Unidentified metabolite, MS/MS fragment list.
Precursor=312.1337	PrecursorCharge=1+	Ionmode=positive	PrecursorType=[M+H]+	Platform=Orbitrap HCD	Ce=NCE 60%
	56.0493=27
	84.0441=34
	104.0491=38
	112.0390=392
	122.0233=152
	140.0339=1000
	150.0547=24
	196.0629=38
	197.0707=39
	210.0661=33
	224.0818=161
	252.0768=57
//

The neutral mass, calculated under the [M+H]+ assumption, is 312.1337 - 1.0073 = 311.1264 Da.
At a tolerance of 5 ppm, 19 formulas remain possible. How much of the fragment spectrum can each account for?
C15H19F2N3S -1.1 ppm, 56%
C11H18N7O2P +1.5 ppm, 50%
C17H17N3O3 -1.8 ppm, 100%
C8H19FN7O3P -2.2 ppm, 87%
C12H20F3N3OS -4.8 ppm, 56%
Given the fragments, C17H17N3O3 is the most plausible formula (-1.8 ppm; RDBE 11).
Breaking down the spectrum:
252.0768 C14H10N3O2+, loss of C3H8O
224.0818 C13H10N3O+, loss of C4H8O2
210.0661 C12H8N3O+, loss of C5H10O2
197.0707 C12H9N2O+, loss of C5H9NO2
196.0629 C12H8N2O+, loss of C5H10NO2
122.0233 C6H4NO2+, loss of C11H14N2O
104.0491 C7H6N+, loss of C10H12N2O3
Proposed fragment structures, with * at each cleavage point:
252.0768 *c1ncccc1C(=O)Nc1ccc2c(c1)CC(=O)N2
122.0233 *Oc1ncccc1C(*)=O
It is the C17H17N3O3 compound drawn as c1cc2c(cc1NC(=O)c1cccnc1OC(C)C)CC(=O)N2.
